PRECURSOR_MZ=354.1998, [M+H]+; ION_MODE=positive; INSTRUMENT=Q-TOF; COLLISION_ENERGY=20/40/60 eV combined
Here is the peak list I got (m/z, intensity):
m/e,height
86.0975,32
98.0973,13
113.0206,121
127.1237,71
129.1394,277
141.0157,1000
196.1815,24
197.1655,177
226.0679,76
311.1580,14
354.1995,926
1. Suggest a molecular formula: C18H25F2N3O2
2. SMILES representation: CCCN1CCN(C(=O)CCCNC(=O)c2ccc(F)cc2F)CC1
